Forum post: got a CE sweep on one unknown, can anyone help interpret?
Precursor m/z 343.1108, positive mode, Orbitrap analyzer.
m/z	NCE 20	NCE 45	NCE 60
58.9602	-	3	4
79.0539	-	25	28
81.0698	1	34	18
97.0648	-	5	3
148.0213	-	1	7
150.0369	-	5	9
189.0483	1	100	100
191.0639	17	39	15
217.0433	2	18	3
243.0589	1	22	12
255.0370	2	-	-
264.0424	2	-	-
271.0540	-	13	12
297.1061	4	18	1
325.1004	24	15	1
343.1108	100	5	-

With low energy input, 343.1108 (C18H19N2O3S+) is the prominent product ion; with high energy input, 189.0483 (C10H9N2S+) is.
{"adduct": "[M+H]+", "fragments": "325.1004 C18H17N2O2S+; 297.1061 C17H17N2OS+; 271.0540 C14H11N2O2S+; 243.0589 C13H11N2OS+; 217.0433 C11H9N2OS+; 191.0639 C10H11N2S+; 189.0483 C10H9N2S+; 81.0698 C6H9+", "formula": "C18H18N2O3S", "smiles": "Cc1nc(-c2ccc(NC(=O)C3CC=CCC3C(=O)O)cc2)cs1"}
